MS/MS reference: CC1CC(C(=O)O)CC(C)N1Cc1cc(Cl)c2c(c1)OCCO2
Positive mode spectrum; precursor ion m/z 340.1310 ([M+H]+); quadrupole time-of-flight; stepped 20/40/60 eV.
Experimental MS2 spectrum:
{"masses": [91.0547, 111.0002, 138.9951, 155.0266, 157.0057, 165.0111, 183.0213, 340.1320],
 "heights": [0.043, 0.031, 0.022, 0.068, 0.131, 0.041, 1.000, 0.045]}
CCS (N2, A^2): 180.3
